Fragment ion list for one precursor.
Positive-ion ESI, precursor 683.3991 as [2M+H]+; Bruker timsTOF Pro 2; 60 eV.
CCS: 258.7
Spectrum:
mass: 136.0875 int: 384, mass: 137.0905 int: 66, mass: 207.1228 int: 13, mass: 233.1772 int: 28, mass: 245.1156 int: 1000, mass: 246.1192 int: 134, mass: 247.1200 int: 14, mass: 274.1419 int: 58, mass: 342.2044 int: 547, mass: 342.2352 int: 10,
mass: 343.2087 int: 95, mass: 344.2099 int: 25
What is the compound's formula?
C17H23N7O
What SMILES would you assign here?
C1(C)=CCCN(C(=O)Nc2cnn(Cc3nnc4n3CCCC4)c2)C1
